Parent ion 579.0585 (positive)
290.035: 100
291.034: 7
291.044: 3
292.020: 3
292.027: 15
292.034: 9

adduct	[2M+H]+
formula	C13H8ClN3O3
instrument	Bruker timsTOF Pro 2
collision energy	20 eV
